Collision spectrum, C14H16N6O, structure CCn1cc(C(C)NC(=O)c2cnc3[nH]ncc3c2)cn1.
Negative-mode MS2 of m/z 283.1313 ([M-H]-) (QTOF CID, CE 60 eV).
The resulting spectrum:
Mass | Relative intensity | annotation
:--- | :--- | :---
117.034 | 100 | 
118.041 | 41 | C6H4N3-
143.037 | 29 | C7H3N4-
89.027 | 10 | C6H3N-
88.019 | 9 | C6H2N-
116.026 | 6 | C6H2N3-
161.047 | 6 | C7H5N4O-
Collision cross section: 178.2
